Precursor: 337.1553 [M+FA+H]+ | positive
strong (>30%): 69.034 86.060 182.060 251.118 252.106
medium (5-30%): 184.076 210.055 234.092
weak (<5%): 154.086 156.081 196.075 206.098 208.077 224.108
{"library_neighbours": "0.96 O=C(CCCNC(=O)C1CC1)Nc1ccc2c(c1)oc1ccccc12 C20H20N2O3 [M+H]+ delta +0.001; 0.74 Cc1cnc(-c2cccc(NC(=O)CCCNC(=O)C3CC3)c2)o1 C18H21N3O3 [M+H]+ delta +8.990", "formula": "C16H19FN2O2", "precursor_ion": "C17H22FN2O4+", "fragments": "251.118 C16H15N2O+; 234.092 C13H13FNO2+; 210.055 C13H8NO2+; 86.060 C4H8NO+; 69.034 C4H5O+", "groups": "alcohol; benzene ring; pyridine; piperidine; aryl fluoride", "smiles": "Cc1cc(N2CCCC(O)(CO)C2)c2cccc(F)c2n1", "instrument": "Bruker timsTOF Pro 2", "collision_energy": "40 eV", "ccs": "189.2"}
